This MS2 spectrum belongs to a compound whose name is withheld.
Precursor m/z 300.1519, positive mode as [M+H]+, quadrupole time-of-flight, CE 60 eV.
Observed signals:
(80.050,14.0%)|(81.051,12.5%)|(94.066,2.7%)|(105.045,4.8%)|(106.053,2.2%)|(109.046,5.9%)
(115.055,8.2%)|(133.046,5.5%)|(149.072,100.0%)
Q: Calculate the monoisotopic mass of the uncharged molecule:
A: 299.1434
Q: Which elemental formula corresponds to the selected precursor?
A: C17H19FN3O+
Q: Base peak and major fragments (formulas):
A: 149.072 C8H9N2O+, 133.046 C9H6F+, 109.046 C7H6F+, 105.045 C6H5N2+
Q: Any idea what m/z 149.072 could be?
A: C8H9N2O+
Q: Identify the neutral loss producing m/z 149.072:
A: C9H10FN
Q: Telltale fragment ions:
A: 109.046 = fluorobenzyl
Q: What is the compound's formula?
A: C17H18FN3O
Q: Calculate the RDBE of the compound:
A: 10
Q: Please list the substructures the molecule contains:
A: amide, benzene ring, pyrazole, aryl fluoride
Q: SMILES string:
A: Cn1nc(C(=O)NC2CC2c2cccc(F)c2)cc1C1CC1
Q: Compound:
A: 5-cyclopropyl-N-[(1R,2S)-2-(3-fluorophenyl)cyclopropyl]-1-methyl-1H-pyrazole-3-carboxamide
